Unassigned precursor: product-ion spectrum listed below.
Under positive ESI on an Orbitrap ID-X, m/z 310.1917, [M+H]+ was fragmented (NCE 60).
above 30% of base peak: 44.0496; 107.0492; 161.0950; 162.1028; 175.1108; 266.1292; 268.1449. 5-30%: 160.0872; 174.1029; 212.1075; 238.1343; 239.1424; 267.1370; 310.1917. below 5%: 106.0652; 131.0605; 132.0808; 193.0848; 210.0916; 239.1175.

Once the [M+H]+ adduct is accounted for, M = 310.1917 - 1.0073 = 309.1844 Da.
Q: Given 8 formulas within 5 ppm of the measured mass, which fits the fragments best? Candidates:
C11H25ClFN7 +0.1 ppm, 66%
C19H23N3O +1.0 ppm, 99%
C9H21F2N9O +2.3 ppm, 70%
C16H24FN3O2 -2.7 ppm, 52%
Formula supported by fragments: C19H23N3O, +1.0 ppm, RDBE 10.
Assigned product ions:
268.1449 C16H18N3O+, loss of propene (C3H6)
267.1370 C16H17N3O+, loss of C3H7
266.1292 C16H16N3O+, loss of C3H8
238.1343 C15H16N3+, loss of C4H8O
162.1028 C9H12N3+, loss of C10H12O
107.0492 C7H7O+, loss of C12H17N3; hydroxybenzyl
44.0496 C2H6N+, loss of C17H18N2O
Substructures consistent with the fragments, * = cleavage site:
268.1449 *Oc1ccc(Cc2ccc(NC3=NCCN3)cc2)cc1
267.1370 *Oc1ccc(Cc2ccc(NC3=NCCN3)cc2)cc1
266.1292 *Oc1ccc(Cc2ccc(NC3=NCCN3)cc2)cc1
162.1028 *c1ccc(NC2=NCCN2)cc1
Final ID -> CC(C)Oc1ccc(Cc2ccc(NC3=NCCN3)cc2)cc1 | C19H23N3O
Name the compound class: Diphenylmethanes
